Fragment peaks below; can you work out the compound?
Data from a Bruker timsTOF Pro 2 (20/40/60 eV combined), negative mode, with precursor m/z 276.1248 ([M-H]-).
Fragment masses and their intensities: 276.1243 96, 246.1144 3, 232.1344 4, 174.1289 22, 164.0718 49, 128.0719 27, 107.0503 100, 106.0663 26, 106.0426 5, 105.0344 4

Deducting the [M-H]- adduct from the precursor gives 276.1248 + 1.0073 = 277.1321 Da.
16 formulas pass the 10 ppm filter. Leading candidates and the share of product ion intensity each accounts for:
C15H19NO4 +2.4 ppm, 100%
C9H20N5O3P +6.1 ppm, 97%
C8H16FN7O3 +8.0 ppm, 97%
Fragment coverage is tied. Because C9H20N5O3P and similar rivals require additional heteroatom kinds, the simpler C15H19NO4 is chosen (+2.4 ppm; RDBE 7).
Here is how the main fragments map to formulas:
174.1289 C12H16N-, loss of C3H2O4
164.0718 C9H10NO2-, loss of C6H8O2
128.0719 C6H10NO2-, loss of C9H8O2
107.0503 C7H7O-, loss of C8H11NO3
106.0663 C7H8N-, loss of C8H10O4
It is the C15H19NO4 compound drawn as Cc1ccc(OCC(=O)N2CCC(C)(C(=O)O)C2)cc1.
